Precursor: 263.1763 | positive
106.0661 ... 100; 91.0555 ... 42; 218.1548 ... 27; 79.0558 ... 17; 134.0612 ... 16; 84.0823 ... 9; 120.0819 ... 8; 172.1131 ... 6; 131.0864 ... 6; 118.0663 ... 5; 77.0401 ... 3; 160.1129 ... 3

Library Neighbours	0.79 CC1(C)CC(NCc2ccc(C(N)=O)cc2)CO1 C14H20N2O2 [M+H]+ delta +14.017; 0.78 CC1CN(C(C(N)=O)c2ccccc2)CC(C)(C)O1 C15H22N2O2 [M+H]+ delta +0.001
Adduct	[M+H]+
Candidate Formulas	C8H22N8S (+0.8 ppm), C13H27O3P (-2.9 ppm), C15H22N2O2 (+3.4 ppm), C14H27ClO2 (-3.6 ppm), C12H26N2O2S (-9.4 ppm); 8 CHNOPSFCl formulas within 10 ppm
Formula	C15H22N2O2
Fragments	218.1548 C14H20NO+, 134.0612 C8H8NO+, 106.0661 C7H8N+, 91.0555 C7H7+, 79.0558 C6H7+
Neutral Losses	CH3NO (formamide (or NH3 + CO)) to 218.1548
Diagnostic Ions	91.0555 = benzyl/tropylium, 84.0823 = tetrahydropyridinium (piperidine type), 77.0401 = phenyl
Smiles	CCOC1CCN(C(C(N)=O)c2ccccc2)CC1
Instrument	Bruker timsTOF Pro 2
Collision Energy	40 eV
Ccs	161.1
